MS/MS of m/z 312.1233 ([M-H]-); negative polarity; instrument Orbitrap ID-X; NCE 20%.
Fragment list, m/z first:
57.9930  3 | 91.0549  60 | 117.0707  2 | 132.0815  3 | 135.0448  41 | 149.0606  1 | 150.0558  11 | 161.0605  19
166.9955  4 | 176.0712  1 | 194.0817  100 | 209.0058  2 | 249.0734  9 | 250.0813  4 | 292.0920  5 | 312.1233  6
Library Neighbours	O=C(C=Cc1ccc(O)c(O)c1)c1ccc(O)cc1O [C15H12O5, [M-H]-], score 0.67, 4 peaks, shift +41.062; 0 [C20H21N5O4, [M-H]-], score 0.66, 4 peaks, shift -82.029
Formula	C18H19NO4
Fragments	194.0817 C10H12NO3-; 135.0448 C8H7O2-; 91.0549 C7H7-
Class	Phenylpropanoids and polyketides / Phenylpropanoic acids
Name	CPA inhibitor
Smiles	O=C(O)C(Cc1ccccc1)CN(O)C(=O)Cc1ccccc1
